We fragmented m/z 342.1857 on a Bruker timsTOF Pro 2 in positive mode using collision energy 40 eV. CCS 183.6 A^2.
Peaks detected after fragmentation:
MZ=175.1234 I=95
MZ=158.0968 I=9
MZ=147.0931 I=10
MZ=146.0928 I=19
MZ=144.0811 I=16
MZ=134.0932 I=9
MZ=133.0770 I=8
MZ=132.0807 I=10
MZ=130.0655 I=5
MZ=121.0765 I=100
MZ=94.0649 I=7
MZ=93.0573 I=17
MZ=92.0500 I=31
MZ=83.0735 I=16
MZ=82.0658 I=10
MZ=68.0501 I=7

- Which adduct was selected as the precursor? [M+H]+
- Composition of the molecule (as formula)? C16H27N3O3S
- Main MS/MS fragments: 175.1234 C11H15N2+; 121.0765 C7H9N2+; 92.0500 C6H6N+
- The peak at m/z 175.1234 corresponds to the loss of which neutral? C5H13NO3S
- In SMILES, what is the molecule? CCC(COC)S(=O)(=O)NC1CCN(Cc2ccccn2)CC1
